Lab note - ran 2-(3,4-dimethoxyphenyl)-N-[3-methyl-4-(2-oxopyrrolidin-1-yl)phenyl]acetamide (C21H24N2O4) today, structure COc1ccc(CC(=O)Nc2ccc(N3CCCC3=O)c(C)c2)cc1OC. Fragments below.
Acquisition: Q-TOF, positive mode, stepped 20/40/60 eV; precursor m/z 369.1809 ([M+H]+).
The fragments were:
HIGH (> 30 %): 369.1816 [C21H25N2O4+] / 151.0758 [C9H11O2+] / 191.1184 [C11H15N2O+]. MID (5–30 %): 106.0656 [C7H8N+] / 107.0497 [C7H7O+]. LOW (≤ 5 %): 137.0598 [C8H9O2+] / 121.0769 [C7H9N2+] / 176.0946 [C10H12N2O+] / 135.0919 [C8H11N2+] / 91.0543 [C7H7+] / 135.0447 [C8H7O2+] / 173.1088 [C11H13N2+].
